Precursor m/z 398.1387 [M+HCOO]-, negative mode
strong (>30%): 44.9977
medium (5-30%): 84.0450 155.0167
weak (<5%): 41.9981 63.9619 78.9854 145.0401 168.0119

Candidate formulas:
C19H20ClN5 (-0.6 ppm), C16H23N3O4S (-1.2 ppm), C17H24FN3S2 (+2.6 ppm); 32 CHNOPSFCl formulas within 5 ppm
Composition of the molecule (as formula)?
C16H23N3O4S
Label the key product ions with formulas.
155.0167 C7H7O2S-; 84.0450 C4H6NO-; 41.9981 CNO-
Structure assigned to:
1-[(4-methanesulfonylphenyl)methyl]-3-[1-(2-oxopyrrolidin-1-yl)propan-2-yl]urea
Please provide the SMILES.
C1CCN(CC(C)NC(=O)NCc2ccc(S(C)(=O)=O)cc2)C1=O
Instrument:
Orbitrap ID-X
Collision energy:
NCE 60
